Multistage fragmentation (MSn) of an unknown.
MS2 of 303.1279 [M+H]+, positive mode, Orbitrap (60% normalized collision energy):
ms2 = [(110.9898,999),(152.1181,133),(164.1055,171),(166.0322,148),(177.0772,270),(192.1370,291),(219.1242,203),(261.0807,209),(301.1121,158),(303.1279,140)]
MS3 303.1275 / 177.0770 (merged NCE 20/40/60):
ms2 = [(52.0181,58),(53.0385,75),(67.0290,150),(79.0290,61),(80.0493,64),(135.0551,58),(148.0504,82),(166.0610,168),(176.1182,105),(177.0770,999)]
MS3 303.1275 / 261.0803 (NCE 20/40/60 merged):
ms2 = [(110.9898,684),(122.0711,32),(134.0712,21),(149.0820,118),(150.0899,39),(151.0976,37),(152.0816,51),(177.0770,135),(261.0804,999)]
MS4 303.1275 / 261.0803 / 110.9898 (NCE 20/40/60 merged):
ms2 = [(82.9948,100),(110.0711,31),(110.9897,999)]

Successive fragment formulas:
C15H19N4OS+, minus C7H10S gives C8H9N4O+
C15H19N4OS+, minus C3H6 gives C12H13N4OS+, minus C7H10N4 gives C5H3OS+
FORMULA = C15H18N4OS
SMILES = Cc1nc(N2CCCC2)nc(C)c1NC(=O)c1cccs1
